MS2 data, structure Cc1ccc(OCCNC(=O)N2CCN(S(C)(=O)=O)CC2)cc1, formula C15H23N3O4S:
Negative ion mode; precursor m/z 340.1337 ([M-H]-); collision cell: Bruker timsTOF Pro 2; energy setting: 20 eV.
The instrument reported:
[107.050, 262] "C7H7O-",
[107.056, 58],
[163.055, 1000]
